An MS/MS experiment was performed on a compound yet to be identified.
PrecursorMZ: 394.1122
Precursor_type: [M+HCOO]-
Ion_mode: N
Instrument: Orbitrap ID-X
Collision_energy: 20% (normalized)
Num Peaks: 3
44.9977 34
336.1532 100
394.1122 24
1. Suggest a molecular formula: C18H20FNO3S
2. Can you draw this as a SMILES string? C(O)(CN1CCc2ccc(F)cc2C1)c1ccc(S(C)(=O)=O)cc1
